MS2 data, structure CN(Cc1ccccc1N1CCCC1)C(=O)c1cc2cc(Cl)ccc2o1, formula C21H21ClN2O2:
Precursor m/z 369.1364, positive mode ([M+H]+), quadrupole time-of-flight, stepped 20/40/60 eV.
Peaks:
strong (>30%): 160.113
medium (5-30%): 91.054 118.066 178.990
weak (<5%): 117.058 158.097 369.137
